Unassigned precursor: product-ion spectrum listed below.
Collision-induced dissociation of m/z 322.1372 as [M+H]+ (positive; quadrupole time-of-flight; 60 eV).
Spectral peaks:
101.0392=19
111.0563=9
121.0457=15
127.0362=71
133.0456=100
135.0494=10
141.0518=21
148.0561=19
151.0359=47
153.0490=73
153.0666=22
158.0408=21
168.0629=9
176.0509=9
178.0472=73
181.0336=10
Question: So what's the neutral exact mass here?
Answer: 321.1289
Question: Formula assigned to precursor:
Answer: C16H18F2N3O2+
Question: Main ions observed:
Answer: 181.0336 C9H5F2NO+; 178.0472 C10H6F2N+; 168.0629 C9H8F2N+; 153.0666 C7H9N2O2+; 151.0359 C9H5F2+; 148.0561 C9H7FN+; 141.0518 C8H7F2+; 127.0362 C7H5F2+
Question: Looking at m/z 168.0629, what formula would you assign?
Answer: C9H8F2N+
Question: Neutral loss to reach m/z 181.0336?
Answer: C7H13N2O
Question: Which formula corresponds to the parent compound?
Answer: C16H17F2N3O2
Question: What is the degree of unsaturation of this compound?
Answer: 9
Question: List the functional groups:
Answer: urea, benzene ring, aryl fluoride
Question: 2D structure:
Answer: Cc1noc(C)c1CNC(=O)N1CCc2c(F)ccc(F)c2C1
